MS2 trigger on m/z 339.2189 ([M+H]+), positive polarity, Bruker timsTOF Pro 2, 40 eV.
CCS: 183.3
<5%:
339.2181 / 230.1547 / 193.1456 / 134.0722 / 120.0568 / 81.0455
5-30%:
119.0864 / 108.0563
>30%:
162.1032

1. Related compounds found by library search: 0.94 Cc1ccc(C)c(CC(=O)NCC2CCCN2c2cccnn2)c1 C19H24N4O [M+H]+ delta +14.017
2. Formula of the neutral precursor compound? C20H26N4O
3. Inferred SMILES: Cc1cccc(C)c1CC(=O)N(C)CC1CCCN1c1cccnn1
